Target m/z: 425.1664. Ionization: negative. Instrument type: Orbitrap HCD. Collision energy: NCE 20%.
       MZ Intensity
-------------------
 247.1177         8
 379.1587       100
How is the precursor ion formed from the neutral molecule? [M+HCOO]-
Elemental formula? C16H28O10
Give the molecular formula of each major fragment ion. 247.1177 C11H19O6-
What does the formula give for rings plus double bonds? 3
Can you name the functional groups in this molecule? alcohol; glycoside
Inferred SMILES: C=CC(C)(C)OC1OC(COC2OCC(O)(CO)C2O)C(O)C(O)C1O
Biological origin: Glehnia littoralis
